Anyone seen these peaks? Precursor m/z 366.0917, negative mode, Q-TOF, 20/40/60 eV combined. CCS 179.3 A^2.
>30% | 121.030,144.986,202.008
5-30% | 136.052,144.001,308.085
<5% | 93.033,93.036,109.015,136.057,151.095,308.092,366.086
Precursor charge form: [M-H]-. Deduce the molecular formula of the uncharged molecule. C18H19ClFNO4. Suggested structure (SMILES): COc1ccc(CCNC(=O)COc2ccc(F)c(Cl)c2)cc1OC.
